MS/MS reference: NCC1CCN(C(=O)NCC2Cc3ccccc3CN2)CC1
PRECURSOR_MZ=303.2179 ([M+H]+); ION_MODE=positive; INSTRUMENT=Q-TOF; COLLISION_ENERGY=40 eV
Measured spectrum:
below 5% | 91.055,115.124,131.074,143.074
5-30% | 117.071,129.071
above 30% of base peak | 85.040,98.097,105.071,144.082,146.098,189.103
Collision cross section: 178.4
